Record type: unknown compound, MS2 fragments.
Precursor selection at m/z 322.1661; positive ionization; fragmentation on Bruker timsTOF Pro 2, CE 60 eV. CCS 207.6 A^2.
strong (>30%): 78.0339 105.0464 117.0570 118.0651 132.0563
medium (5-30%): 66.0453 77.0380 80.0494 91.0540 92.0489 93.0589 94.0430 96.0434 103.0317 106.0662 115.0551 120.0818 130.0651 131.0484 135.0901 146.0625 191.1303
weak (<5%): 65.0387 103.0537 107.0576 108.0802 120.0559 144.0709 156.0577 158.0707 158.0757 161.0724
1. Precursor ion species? [M+H]+
2. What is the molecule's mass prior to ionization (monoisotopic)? 321.1590
3. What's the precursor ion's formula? C18H20N5O+
4. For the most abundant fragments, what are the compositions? 132.0563 C7H6N3+, 118.0651 C8H8N+, 117.0570 C8H7N+, 105.0464 C6H5N2+, 78.0339 C5H4N+
5. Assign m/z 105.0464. C6H5N2+
6. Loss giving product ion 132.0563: C11H14N2O
7. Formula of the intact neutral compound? C18H19N5O
8. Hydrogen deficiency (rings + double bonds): 12
9. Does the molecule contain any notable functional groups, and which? lactam; aniline nitrogen; nitrile; pyridine
10. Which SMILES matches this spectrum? CCN1C(=O)CC(CNc2ccncc2C#N)C1c1cccnc1
